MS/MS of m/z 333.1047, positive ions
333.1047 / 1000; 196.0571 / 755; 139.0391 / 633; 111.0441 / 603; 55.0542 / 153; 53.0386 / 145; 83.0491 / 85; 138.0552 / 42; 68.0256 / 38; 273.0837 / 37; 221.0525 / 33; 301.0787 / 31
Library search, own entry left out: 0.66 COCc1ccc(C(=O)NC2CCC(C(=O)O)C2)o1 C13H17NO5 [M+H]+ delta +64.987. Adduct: [M+H]+. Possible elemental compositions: C17H14F2N2O3 (+0.5 ppm), C20H16N2OS (-2.7 ppm), C12H18ClFN6S (-3.6 ppm), C14H21ClN2O3S (+3.9 ppm), C9H21FN4O4S2 (-4.2 ppm); 41 CHNOPSFCl formulas within 5 ppm. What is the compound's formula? C17H14F2N2O3. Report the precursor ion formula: C17H15F2N2O3+. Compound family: Organoheterocyclic compounds > Quinolines and derivatives > Haloquinolines. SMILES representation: COCc1ccc(C(=O)Nc2cc(C)nc3c(F)cc(F)cc23)o1. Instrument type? Orbitrap ID-X. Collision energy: merged NCE 20/45/60.
